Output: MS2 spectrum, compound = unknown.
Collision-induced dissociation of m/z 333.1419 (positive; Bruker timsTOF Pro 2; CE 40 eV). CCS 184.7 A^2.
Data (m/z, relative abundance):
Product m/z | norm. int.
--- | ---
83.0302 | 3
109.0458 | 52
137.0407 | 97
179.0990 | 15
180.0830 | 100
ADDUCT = [M+H]+
FORMULA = C18H18F2N2O2
GROUPS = amide; benzene ring; aryl fluoride
SMILES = Cc1cc(F)cc(C(=O)NCCNC(=O)Cc2ccc(F)cc2)c1
